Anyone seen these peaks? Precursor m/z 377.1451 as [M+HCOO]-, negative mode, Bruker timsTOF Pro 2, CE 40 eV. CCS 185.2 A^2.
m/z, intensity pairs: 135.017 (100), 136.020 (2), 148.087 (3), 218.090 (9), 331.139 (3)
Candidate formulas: C18H27Cl2F (-1.5 ppm), C11H21ClN8O2 (-2.1 ppm), C14H19F3N4O2 (+2.7 ppm), C12H25FO9 (-4.1 ppm); 50 CHNOPSFCl formulas within 10 ppm
What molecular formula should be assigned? C14H19F3N4O2
Determine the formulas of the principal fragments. 218.090 C9H11F3N3-; 135.017 C4H2F3N2-
Anyone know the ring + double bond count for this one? 6
Annotated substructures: urea; piperidine; pyrazole; trifluoromethyl
Suggested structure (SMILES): O=C(NC1CCOC1)N1CCC(n2ccc(C(F)(F)F)n2)CC1
